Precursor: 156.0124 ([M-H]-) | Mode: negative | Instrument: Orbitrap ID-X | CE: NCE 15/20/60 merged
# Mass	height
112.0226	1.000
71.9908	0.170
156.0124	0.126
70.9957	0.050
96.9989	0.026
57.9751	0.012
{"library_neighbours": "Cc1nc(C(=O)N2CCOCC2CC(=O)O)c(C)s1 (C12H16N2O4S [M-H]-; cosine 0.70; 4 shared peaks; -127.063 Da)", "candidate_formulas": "C6H7NO2S (-0.5 ppm), C4HF2N5 (-2.1 ppm)", "formula": "C6H7NO2S", "fragments": "112.0226 C5H6NS-", "name": "dimethyl-1,2-thiazole-4-carboxylic acid", "smiles": "Cc1nsc(C)c1C(=O)O"}
